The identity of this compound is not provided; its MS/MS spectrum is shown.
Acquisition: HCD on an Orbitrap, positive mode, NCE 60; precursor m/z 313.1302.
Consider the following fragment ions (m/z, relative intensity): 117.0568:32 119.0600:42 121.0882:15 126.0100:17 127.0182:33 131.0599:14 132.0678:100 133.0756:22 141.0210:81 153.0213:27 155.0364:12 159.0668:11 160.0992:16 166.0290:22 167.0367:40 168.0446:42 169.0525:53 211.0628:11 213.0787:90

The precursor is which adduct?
[M+H]+
Assign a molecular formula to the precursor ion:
C15H22ClN2O3+
Which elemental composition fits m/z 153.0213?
C7H6ClN2+
What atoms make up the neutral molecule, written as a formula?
C15H21ClN2O3
Exam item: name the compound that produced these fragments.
tert-butyl 4-chloro-2-(4-morpholinyl)phenylcarbamate
Propose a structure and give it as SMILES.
CC(C)(C)OC(=O)Nc1ccc(Cl)cc1N1CCOCC1
